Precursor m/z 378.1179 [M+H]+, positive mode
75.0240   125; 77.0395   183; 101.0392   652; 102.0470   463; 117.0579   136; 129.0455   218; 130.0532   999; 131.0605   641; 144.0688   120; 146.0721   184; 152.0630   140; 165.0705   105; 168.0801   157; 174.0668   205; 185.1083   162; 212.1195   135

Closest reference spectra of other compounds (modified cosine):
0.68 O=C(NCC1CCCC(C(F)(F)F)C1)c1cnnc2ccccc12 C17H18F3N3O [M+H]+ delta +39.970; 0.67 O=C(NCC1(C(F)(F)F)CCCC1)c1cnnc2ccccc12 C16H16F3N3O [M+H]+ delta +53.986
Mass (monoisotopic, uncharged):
377.1100
Proposed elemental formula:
C17H14F3N5O2
Q: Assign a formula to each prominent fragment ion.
131.0605 C8H7N2+
Report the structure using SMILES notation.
O=C(NC1(c2noc(C(F)(F)F)n2)CCCC1)c1cnnc2ccccc12
MS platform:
Bruker timsTOF Pro 2
Collision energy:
60 eV
Collision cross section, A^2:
185.9
